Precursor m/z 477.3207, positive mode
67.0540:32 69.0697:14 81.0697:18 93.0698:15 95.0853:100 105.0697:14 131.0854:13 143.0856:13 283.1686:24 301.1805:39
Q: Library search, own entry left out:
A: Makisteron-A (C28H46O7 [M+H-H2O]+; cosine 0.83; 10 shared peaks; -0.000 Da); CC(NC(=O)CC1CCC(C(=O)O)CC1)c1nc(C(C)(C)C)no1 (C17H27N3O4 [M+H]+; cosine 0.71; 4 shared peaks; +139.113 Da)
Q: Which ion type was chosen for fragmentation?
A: [M+H-H2O]+
Q: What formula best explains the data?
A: C28H46O7
Q: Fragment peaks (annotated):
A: 301.1805 C19H25O3+; 283.1686 C19H23O2+; 95.0853 C7H11+; 81.0697 C6H9+; 67.0540 C5H7+
Q: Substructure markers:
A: 69.0697 = prenyl cation
Q: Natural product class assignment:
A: Terpenoids; Steroids
Q: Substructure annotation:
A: ketone; alcohol; steroid-type tetracycle
Q: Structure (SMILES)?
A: OC(CC(C)(O)C(C)C)C(C)(O)C1CCC2(O)C3=CC(=O)C4CC(O)C(O)CC4(C)C3CCC12C
Q: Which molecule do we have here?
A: Panuosterone
Q: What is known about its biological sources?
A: Tapinella panuoides
Q: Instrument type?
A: Orbitrap ID-X
Q: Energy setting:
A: NCE 60
